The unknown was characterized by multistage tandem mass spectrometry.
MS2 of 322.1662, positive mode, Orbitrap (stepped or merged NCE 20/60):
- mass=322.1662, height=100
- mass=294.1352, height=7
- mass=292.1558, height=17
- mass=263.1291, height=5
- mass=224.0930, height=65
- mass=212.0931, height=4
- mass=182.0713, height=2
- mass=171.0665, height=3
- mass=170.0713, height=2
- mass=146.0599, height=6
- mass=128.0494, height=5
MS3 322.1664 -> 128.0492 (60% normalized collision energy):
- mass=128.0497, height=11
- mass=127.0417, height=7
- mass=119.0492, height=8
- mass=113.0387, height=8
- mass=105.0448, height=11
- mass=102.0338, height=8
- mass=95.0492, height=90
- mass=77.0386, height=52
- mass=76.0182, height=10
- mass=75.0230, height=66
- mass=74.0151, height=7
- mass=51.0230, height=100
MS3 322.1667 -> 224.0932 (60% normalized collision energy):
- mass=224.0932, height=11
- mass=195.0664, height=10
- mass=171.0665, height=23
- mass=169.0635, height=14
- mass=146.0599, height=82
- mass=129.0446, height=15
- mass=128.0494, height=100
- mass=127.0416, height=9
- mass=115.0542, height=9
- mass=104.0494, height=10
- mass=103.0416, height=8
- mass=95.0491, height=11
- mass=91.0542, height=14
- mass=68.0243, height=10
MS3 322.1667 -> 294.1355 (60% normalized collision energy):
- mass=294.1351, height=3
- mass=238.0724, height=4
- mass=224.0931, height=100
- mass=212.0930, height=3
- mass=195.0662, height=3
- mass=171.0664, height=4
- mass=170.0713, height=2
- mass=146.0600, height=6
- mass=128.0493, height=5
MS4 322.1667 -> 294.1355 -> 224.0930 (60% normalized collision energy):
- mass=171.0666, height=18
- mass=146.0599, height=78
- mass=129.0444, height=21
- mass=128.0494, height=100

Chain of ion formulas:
C18H20N5O+ -(C6H10O)-> C12H10N5+
C18H20N5O+ -(C2H4)-> C16H16N5O+ -(C4H6O)-> C12H10N5+
Question: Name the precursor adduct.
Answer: [M+H]+
Question: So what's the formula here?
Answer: C18H19N5O
Question: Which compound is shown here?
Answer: 7-{5-phenyl-[1,2,4]triazolo[1,5-a]pyrimidin-7-yl}-1-oxa-7-azaspiro[3.5]nonane
Question: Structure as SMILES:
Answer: c1ccc(-c2cc(N3CCC4(CCO4)CC3)n3ncnc3n2)cc1
